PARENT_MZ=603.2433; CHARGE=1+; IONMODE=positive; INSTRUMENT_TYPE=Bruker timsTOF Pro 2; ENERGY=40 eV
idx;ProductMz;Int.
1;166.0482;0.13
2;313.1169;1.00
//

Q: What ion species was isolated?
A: [2M+Na]+
Q: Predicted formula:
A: C15H18N2O4
Q: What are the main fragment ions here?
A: 313.1169 C15H18N2NaO4+; 166.0482 C6H9NNaO3+
Q: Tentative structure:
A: O=C(CN1CCCC1=O)NC(Cc1ccccc1)C(=O)O
